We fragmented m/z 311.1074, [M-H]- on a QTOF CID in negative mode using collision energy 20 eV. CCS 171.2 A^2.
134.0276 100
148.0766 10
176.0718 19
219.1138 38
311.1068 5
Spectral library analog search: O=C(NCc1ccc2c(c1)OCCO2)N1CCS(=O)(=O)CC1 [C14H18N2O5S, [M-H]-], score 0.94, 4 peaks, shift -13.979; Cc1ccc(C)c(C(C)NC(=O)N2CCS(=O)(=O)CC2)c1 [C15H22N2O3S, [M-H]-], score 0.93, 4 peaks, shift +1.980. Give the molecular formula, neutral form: C14H20N2O4S. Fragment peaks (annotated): 219.1138 C12H15N2O2-; 176.0718 C10H10NO2-; 134.0276 C4H8NO2S-. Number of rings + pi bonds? 6. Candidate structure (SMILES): C1CS(=O)(=O)CCN1C(=O)NCc1cc(C)cc(OC)c1.
